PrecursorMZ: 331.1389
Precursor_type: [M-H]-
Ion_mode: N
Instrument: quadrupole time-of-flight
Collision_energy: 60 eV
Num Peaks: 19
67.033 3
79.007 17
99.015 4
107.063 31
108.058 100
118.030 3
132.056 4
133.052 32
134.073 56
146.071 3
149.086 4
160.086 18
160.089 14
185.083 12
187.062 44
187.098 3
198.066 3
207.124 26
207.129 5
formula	C14H19F3N4O2
smiles	Cc1nccc(NC2COCCC2NC(=O)CCC(F)(F)F)n1
